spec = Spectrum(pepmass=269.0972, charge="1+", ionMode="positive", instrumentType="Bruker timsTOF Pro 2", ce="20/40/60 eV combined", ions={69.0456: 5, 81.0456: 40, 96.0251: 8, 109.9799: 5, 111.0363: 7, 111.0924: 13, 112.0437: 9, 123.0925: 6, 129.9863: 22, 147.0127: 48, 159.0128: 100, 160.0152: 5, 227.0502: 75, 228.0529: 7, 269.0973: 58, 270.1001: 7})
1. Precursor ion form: [M+H]+
2. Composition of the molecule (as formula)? C12H14ClFN4
3. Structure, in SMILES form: CC(C)n1cc(CNc2ncc(F)cc2Cl)cn1
4. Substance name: 3-chloro-5-fluoro-N-{[1-(propan-2-yl)-1H-pyrazol-4-yl]methyl}pyridin-2-amine
